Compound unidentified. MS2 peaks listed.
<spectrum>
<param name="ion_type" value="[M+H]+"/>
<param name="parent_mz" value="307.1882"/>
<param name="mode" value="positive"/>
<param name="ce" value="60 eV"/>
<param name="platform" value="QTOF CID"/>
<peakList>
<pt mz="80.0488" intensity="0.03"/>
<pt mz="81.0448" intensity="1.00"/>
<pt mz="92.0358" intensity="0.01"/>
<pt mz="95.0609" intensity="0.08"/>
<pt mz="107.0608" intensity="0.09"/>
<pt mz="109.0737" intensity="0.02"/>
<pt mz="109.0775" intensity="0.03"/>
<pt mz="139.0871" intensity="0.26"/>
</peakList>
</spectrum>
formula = C14H22N6O2
smiles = O(C)CCn1cc(CN2CC(OC)C(c3c[nH]nn3)C2)cn1
